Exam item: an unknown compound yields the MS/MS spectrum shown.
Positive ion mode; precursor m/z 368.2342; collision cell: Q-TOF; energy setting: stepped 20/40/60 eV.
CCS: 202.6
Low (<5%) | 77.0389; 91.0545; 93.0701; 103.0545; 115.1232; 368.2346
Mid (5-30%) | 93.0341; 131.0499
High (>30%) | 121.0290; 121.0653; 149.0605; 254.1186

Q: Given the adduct [M+H]+, what is the neutral mass? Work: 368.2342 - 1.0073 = 367.2269 Da.
Formula: C22H29N3O2, +2.6 ppm, RDBE 10 (one of 32 candidates at 10 ppm).
MS2 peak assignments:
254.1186 C16H16NO2+, loss of C6H14N2
149.0605 C9H9O2+, loss of C13H21N3
131.0499 C9H7O+, loss of C13H23N3O
121.0653 C8H9O+, loss of C14H21N3O
121.0290 C7H5O2+, loss of C15H25N3
103.0545 C8H7+, loss of C14H23N3O2
93.0701 C7H9+, loss of C15H21N3O2
93.0341 C6H5O+, loss of C16H25N3O
Proposed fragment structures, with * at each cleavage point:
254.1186 *Cc1ccc(NC(=O)c2ccccc2OCC)cc1
149.0605 *C(=O)c1ccccc1OCC
121.0653 *c1ccccc1OCC
121.0290 *Oc1ccccc1C(*)=O
Everything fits CCOc1ccccc1C(=O)Nc1ccc(CN2CCN(CC)CC2)cc1, a C22H29N3O2 molecule.
